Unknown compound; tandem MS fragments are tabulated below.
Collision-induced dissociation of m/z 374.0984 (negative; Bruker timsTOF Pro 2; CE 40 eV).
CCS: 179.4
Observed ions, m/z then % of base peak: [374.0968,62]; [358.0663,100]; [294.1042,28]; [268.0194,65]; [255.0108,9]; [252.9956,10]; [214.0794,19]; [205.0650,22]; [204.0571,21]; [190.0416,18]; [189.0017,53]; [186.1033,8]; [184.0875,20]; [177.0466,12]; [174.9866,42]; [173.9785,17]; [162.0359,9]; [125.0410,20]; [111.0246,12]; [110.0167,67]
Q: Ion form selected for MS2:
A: [M-H]-
Q: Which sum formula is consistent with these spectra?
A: C18H18FN3O3S
Q: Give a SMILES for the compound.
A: COc1cc(S(=O)(=O)Nc2ccnn2Cc2ccc(C)cc2)ccc1F
